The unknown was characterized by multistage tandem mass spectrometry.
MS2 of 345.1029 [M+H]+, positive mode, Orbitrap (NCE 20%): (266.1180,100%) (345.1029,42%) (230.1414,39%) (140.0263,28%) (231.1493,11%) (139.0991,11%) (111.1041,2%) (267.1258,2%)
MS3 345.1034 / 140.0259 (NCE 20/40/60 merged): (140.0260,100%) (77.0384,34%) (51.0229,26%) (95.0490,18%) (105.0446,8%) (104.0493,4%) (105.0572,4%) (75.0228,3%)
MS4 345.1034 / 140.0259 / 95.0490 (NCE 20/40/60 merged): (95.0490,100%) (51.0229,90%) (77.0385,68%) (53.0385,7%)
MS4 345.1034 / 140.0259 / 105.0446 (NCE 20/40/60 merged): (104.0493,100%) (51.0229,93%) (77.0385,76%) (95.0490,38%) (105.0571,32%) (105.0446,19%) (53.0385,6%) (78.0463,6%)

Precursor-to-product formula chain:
C15H22ClN2O3S+, minus C8H15NO3S gives C7H7ClN+
- Give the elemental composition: C15H21ClN2O3S
- Translate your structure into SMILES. CC1CCN(C(=O)CN(c2ccccc2Cl)S(C)(=O)=O)CC1
- What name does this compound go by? N-(2-chlorophenyl)-N-[2-(4-methyl-1-piperidinyl)-2-oxoethyl]methanesulfonamide
